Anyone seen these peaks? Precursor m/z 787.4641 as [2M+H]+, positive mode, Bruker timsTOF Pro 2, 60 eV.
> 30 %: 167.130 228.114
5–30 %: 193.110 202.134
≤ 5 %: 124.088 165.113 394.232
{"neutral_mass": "393.2277", "formula": "C21H27N7O", "smiles": "CCc1c(NC(=O)N2CCN(c3cc(C)[nH]n3)CC2)cnn1-c1cccc(C)c1"}
